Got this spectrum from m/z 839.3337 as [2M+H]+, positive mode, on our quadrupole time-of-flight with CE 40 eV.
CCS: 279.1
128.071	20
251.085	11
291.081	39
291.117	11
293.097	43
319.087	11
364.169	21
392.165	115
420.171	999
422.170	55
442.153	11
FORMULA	C19H25N5O4S
SMILES	S(C)(=O)(=O)N1CCc2c(cccc2-n2nnc(C(=O)N3CCOCC3C)c2C)C1
